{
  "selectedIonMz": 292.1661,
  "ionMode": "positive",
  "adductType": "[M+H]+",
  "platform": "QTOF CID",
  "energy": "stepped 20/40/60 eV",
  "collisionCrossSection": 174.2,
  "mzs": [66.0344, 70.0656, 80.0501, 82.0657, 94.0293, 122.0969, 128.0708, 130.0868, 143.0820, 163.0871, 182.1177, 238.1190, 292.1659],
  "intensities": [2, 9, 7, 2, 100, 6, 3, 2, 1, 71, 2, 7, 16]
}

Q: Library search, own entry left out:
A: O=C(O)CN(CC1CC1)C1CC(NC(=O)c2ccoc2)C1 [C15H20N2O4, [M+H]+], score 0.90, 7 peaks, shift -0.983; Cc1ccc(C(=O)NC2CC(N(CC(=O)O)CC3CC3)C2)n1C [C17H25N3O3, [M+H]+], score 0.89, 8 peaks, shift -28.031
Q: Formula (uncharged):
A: C15H21N3O3
Q: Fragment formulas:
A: 163.0871 C9H11N2O+; 94.0293 C5H4NO+; 70.0656 C4H8N+
Q: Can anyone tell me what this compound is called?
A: 2-[(cyclopropylmethyl)[3-(1H-pyrrole-2-amido)cyclobutyl]amino]acetic acid
Q: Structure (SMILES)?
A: O=C(O)CN(CC1CC1)C1CC(NC(=O)c2ccc[nH]2)C1
